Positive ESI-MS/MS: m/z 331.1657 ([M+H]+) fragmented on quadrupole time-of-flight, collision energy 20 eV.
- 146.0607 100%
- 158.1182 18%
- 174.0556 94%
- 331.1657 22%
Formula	C18H22N2O4
Precursor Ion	C18H23N2O4+
Fragments	174.0556 C10H8NO2+; 158.1182 C8H16NO2+; 146.0607 C9H8NO+
Groups	carboxylic acid, amide, lactam, benzene ring, piperidine
Smiles	c12ccccc1C(=O)N(CC(=O)N1CCC(CCC(=O)O)CC1)C2
